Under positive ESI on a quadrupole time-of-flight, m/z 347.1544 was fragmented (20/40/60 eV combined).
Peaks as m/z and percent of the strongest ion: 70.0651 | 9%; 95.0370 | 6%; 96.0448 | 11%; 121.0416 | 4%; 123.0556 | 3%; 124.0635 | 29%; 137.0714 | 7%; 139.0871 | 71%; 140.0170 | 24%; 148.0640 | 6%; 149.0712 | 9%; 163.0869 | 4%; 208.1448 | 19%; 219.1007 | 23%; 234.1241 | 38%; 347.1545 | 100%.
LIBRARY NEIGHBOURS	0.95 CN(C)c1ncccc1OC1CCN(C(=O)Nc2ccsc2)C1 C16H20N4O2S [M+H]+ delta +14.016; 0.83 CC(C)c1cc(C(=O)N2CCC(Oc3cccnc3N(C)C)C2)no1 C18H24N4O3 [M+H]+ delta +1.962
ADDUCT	[M+H]+
FORMULA	C17H22N4O2S
FRAGMENTS	234.1241 C12H16N3O2+, 219.1007 C11H13N3O2+, 140.0170 C6H6NOS+, 139.0871 C7H11N2O+, 124.0635 C6H8N2O+
SMILES	Cc1cscc1NC(=O)N1CCC(Oc2cccnc2N(C)C)C1
NAME	3-{[2-(dimethylamino)pyridin-3-yl]oxy}-N-(4-methylthiophen-3-yl)pyrrolidine-1-carboxamide
